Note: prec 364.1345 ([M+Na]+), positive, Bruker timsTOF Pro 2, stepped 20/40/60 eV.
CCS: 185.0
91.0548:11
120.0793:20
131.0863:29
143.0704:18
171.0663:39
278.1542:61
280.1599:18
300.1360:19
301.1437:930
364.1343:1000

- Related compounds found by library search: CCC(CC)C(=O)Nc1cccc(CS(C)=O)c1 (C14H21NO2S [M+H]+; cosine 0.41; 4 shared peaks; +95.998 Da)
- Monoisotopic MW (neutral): 341.1449
- Formula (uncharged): C20H23NO2S
- Which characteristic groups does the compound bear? amide; benzene ring
- SMILES: Cc1c(CS(C)=O)cccc1NC(=O)C1CCCc2ccccc21
